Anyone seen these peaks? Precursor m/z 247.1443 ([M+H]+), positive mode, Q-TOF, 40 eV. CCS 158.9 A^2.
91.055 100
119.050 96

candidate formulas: C14H18N2O2 (+0.8 ppm), C7H18N8S (-2.0 ppm), C11H19FN2O3 (-3.8 ppm), C9H18F4N2O (+6.1 ppm), C7H15FN8O (+7.1 ppm); 8 CHNOPSFCl formulas within 10 ppm
formula: C14H18N2O2
fragments: 119.050 C8H7O+; 91.055 C7H7+
smiles: CC(=O)N1CCN(C(=O)c2ccc(C)cc2)CC1
name: 1-[4-(4-methylbenzoyl)piperazin-1-yl]ethan-1-one
